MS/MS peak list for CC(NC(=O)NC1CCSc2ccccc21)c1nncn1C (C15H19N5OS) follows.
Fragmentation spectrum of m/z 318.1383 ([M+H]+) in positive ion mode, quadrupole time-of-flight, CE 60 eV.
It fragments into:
strong (>30%): 84.056 [C3H6N3+] 110.072 [C5H8N3+] 115.055 [C9H7+] 116.062 [C9H8+]
medium (5-30%): 105.070 [C8H9+] 134.019 [C8H6S+] 149.043 [C9H9S+]
weak (<5%): 147.027 [C9H7S+] 153.077 [C6H9N4O+]
Ion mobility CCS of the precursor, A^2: 170.1
